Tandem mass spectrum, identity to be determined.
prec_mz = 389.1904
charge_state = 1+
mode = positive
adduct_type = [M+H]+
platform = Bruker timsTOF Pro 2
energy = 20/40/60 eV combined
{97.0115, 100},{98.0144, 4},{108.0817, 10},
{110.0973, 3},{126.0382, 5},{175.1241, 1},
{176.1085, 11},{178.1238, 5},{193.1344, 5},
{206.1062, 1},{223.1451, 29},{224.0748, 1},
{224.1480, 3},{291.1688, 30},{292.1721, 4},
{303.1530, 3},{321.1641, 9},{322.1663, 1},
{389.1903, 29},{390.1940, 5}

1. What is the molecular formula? C21H28N2O3S
2. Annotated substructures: amide; piperidine; thiophene
3. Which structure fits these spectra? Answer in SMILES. O=C(C1CC1)N1CCC2(CC1)CC2N(Cc1ccsc1)C(=O)C1CCCO1
4. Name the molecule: (2R)-N-{6-cyclopropanecarbonyl-6-azaspiro[2.5]octan-1-yl}-N-[(thiophen-3-yl)methyl]oxolane-2-carboxamide
